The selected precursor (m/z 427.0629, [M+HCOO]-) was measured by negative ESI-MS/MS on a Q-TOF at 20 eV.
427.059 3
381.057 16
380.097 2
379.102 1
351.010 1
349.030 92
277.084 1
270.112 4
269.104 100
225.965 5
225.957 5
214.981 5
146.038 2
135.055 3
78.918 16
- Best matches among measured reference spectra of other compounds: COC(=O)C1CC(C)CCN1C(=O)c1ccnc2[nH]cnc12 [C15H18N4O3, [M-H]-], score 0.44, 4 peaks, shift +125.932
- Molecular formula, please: C15H19BrN4O3
- Composition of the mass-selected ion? C16H20BrN4O5-
- Which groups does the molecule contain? methoxy, urea, pyridine, aryl bromide
- Structure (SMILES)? CCc1noc(C)c1CNC(=O)NCc1cc(Br)cnc1OC
- Compound: 1-[(5-bromo-2-methoxypyridin-3-yl)methyl]-3-[(3-ethyl-5-methyl-1,2-oxazol-4-yl)methyl]urea
